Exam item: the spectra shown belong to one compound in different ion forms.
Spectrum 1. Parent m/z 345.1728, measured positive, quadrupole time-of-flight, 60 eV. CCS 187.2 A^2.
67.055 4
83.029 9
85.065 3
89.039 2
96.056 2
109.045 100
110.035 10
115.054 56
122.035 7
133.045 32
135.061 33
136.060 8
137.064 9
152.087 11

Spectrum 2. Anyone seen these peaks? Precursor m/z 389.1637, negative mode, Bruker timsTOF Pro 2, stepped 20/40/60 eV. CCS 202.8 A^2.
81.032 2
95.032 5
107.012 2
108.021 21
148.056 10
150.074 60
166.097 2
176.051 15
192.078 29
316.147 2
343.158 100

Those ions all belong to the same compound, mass 344.1655 from 345.1728 as [M+H]+; 344.1655 from 389.1637 as [M+HCOO]-.
{"formula": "C18H21FN4O2", "fragments": "from the [M+H]+ precursor, 152.087 C9H11FN+; 135.061 C9H8F+; 133.045 C9H6F+; 115.054 C9H7+; 109.045 C7H6F+", "smiles": "O=C(Nc1cnn(CC2CCCO2)c1)NC1CC1c1cccc(F)c1"}
